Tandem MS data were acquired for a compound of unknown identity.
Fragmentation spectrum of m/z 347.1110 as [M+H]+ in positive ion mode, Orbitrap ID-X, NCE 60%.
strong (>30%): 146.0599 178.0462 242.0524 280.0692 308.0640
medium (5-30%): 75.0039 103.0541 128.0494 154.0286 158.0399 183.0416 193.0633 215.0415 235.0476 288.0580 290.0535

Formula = C17H13F3N4O
Smiles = C=CCNC(=O)c1cnn2c(C(F)(F)F)cc(-c3ccccc3)nc12
